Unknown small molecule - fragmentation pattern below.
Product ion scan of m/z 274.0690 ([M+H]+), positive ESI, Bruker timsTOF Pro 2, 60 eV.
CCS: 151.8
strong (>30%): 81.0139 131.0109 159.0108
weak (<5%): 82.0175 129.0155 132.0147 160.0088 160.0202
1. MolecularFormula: C12H10F3NO3
2. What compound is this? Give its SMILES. O=C(O)C1CCN(C(=O)c2ccc(F)c(F)c2F)C1
